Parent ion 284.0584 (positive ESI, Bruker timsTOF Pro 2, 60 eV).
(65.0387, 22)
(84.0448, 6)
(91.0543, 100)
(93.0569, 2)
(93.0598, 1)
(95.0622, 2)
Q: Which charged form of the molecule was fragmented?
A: [M+H-NH3]+
Q: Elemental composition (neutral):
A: C12H16N2O5S
Q: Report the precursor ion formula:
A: C12H14NO5S+
Q: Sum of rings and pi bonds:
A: 6
Q: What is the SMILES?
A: O=C(O)C(CCC(N)=O)NS(=O)(=O)c1ccc(C)cc1
